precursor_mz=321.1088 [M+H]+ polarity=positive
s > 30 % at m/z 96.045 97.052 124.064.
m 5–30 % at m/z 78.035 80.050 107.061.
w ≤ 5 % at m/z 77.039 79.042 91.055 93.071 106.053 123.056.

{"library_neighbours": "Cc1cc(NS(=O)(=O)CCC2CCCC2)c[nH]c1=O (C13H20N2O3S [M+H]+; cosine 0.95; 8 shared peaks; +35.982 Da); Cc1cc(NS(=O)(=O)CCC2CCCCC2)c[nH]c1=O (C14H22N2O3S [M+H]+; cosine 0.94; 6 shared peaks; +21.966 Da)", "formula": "C13H18F2N2O3S", "smiles": "Cc1cc(NS(=O)(=O)CC2CCCC(F)(F)C2)c[nH]c1=O", "name": "1-(3,3-difluorocyclohexyl)-N-(5-methyl-6-oxo-1,6-dihydropyridin-3-yl)methanesulfonamide", "instrument": "Bruker timsTOF Pro 2", "collision_energy": "60 eV", "ccs": "171.3"}
